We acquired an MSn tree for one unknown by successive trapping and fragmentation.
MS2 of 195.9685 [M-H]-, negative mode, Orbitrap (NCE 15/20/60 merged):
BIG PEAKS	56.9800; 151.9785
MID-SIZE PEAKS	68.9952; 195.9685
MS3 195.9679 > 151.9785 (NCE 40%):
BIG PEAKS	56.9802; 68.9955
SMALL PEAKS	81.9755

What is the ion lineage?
C5HF3NO2S- -(CO2)-> C4HF3NS-
{"formula": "C5H2F3NO2S", "smiles": "n1c(C(=O)O)csc1C(F)(F)F"}
